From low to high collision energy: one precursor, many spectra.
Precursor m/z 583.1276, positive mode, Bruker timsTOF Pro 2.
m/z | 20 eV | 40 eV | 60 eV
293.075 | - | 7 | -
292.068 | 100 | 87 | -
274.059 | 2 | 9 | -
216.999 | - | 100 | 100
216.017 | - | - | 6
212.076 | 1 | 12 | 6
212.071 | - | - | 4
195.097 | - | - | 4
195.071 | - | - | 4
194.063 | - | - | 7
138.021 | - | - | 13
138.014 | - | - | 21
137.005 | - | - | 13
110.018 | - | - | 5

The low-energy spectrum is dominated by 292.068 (C11H18NO4S2+), the high-energy spectrum by 216.999 (C8H9O3S2+).
1. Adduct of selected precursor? [2M+H]+
2. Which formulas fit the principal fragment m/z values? 292.068 C11H18NO4S2+, 216.999 C8H9O3S2+, 138.014 C7H6OS+, 137.005 C7H5OS+
3. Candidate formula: C11H17NO4S2
4. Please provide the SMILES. Cc1sc(C(=O)NCC(C)O)cc1CS(C)(=O)=O
